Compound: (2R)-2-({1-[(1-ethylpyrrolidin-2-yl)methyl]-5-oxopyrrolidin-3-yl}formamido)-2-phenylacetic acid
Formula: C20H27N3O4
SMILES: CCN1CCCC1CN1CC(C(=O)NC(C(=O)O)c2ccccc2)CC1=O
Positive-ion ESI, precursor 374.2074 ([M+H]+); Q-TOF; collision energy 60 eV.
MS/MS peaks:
79.0554:7[C6H7+] 84.0819:50[C5H10N+] 96.0817:6[C6H10N+] 98.0976:36[C6H12N+] 106.0659:9[C7H8N+] 107.0499:6[C7H7O+] 112.1131:100[C7H14N+] 135.0448:7[C8H7O2+]
